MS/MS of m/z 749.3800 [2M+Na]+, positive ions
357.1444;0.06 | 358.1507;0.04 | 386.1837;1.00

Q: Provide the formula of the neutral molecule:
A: C22H25N3O2
Q: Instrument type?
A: Bruker timsTOF Pro 2
Q: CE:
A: 20/40/60 eV combined
Q: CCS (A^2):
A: 269.4
